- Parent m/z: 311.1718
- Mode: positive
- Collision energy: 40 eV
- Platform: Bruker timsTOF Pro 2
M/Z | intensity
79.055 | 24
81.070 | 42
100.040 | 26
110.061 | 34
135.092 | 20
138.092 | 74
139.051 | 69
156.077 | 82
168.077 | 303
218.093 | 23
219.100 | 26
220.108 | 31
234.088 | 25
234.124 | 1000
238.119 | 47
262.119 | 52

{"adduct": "[M+H]+", "candidate_formulas": "C14H22N4O4 (+1.3 ppm), C14H30O3S2 (+2.9 ppm), C17H21F3N2 (-3.7 ppm); 23 CHNOPSFCl formulas within 10 ppm", "formula": "C14H22N4O4", "fragments": "234.124 C12H16N3O2+; 168.077 C7H10N3O2+; 156.077 C6H10N3O2+", "smiles": "C1(O)(CC(=O)NC)CCCN(c2nc(OC)cc(OC)n2)C1"}
